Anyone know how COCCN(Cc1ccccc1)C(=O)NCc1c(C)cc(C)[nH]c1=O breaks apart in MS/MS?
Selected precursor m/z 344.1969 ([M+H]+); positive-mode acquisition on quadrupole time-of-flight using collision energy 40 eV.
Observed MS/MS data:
[91.055/34 93.058/2 108.082/6 136.077/100 166.123/6]
Ion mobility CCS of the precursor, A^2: 182.2
